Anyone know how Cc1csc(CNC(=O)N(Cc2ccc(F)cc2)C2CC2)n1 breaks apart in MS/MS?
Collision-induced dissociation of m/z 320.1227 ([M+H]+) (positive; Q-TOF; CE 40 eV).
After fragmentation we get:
# s over 30%
112.022	109.045
# m 5 to 30%
155.028
# w up to 5%
83.029	72.003
Collision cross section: 173.4
